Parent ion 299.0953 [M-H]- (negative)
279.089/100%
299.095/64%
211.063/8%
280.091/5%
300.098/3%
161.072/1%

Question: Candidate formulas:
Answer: C15H13FN4O2 (+1.1 ppm), C18H20S2 (+6.4 ppm), C11H19ClF2N2O3 (-8.8 ppm); 40 CHNOPSFCl formulas within 10 ppm
Question: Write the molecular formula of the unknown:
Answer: C15H13FN4O2
Question: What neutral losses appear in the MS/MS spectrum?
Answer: FH (hydrogen fluoride) to 279.089
Question: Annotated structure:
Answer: O=C(Nc1ccncc1F)c1ccnc(NC(=O)C2CC2)c1
Question: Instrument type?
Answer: Bruker timsTOF Pro 2
Question: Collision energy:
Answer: 20 eV
Question: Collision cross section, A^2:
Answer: 169.8
